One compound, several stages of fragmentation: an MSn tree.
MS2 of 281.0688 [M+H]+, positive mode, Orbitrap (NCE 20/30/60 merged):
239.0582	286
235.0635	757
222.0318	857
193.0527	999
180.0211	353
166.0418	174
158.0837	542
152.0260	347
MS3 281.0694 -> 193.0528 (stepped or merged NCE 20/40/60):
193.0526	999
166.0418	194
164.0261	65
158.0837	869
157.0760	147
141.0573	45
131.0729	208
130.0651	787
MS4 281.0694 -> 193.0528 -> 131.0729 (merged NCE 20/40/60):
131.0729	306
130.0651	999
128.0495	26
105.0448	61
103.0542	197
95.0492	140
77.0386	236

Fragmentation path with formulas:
C13H14ClN2O3+ -(C3H4O3)-> C10H10ClN2+ -(CHClN)-> C9H9N+
{"formula": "C13H13ClN2O3", "smiles": "CC(=O)NC(Cc1c[nH]c2c(Cl)cccc12)C(=O)O"}
